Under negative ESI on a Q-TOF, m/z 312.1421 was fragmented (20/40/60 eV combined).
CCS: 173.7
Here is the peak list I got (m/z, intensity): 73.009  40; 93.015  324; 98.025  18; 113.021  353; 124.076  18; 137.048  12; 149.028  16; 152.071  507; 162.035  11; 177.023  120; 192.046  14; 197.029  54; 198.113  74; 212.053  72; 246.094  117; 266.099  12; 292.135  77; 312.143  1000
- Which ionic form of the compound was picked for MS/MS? [M-H]-
- Can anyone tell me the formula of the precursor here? C16H20F2NO3-
- Which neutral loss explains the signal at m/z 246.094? C2H7FO
- Which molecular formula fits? C16H21F2NO3
- Structure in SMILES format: CCOC1CC(CO)(NC(=O)c2cc(F)ccc2F)C1(C)C
